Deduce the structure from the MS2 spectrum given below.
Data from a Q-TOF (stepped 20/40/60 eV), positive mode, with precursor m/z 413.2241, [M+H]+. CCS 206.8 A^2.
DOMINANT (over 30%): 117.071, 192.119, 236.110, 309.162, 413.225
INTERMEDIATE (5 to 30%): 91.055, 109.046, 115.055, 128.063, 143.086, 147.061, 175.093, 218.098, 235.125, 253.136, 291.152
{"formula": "C24H29FN2O3", "name": "4-[(4-fluorophenyl)methyl]-4-hydroxy-N-(2-phenyloxan-4-yl)piperidine-1-carboxamide", "smiles": "c1cccc(C2CC(NC(=O)N3CCC(O)(Cc4ccc(F)cc4)CC3)CCO2)c1"}
